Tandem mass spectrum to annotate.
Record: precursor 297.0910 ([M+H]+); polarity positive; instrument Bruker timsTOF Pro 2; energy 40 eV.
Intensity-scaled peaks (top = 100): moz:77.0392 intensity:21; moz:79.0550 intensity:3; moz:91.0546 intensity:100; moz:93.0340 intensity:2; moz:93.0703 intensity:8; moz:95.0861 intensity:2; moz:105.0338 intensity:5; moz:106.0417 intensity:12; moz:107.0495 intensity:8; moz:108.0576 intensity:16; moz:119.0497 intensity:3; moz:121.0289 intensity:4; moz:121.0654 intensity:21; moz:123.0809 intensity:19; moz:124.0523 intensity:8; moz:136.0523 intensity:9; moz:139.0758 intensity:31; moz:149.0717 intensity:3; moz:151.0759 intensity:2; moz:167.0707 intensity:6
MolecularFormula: C13H16N2O4S
Structural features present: methoxy; benzene ring; pyrazole
Structure, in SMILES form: COc1cc(S(=O)(=O)n2ccc(C)n2)c(OC)cc1C
